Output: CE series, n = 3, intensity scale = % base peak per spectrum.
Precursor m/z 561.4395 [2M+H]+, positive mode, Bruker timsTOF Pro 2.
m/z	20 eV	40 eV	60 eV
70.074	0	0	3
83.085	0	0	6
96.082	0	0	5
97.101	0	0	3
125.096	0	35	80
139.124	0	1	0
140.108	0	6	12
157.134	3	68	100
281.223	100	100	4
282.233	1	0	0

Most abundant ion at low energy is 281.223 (C16H29N2O2+); at high energy it is 157.134 (C8H17N2O+).
1. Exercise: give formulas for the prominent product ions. 281.223 C16H29N2O2+, 157.134 C8H17N2O+, 140.108 C8H14NO+, 125.096 C8H13O+
2. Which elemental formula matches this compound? C16H28N2O2
3. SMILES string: CC1(C)C(C(=O)N2CCCC(CC(N)=O)CC2)C1(C)C
